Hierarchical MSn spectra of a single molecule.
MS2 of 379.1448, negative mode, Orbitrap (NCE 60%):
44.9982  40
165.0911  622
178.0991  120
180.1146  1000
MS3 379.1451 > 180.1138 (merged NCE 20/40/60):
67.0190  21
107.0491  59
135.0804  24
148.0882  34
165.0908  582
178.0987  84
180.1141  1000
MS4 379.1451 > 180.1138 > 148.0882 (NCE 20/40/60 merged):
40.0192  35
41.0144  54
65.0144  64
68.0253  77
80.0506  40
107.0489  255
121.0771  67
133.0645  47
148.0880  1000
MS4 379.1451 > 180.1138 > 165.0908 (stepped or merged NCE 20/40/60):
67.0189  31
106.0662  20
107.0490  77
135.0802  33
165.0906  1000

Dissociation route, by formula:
C17H23N4O4S- -(C8H9NO3S)-> C9H14N3O- -(CH4O)-> C8H10N3-
C17H23N4O4S- -(C8H9NO3S)-> C9H14N3O- -(CH3)-> C8H11N3O-
{"adduct": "[M+HCOO]-", "formula": "C16H22N4O2S", "smiles": "CC(NC(=O)Nc1cc(C2CCCOC2)nn1C)c1cccs1"}
